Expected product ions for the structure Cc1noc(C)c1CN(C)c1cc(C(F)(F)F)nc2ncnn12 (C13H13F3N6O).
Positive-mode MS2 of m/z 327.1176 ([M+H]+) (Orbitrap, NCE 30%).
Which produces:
Intense (over 30%) at m/z 110.0596 [C6H8NO+]; 218.0649 [C7H7F3N5+].
Moderate (5 to 30%) at m/z 68.0491 [C4H6N+].
Faint (up to 5%) at m/z 295.0900 [C12H10F3N6+].
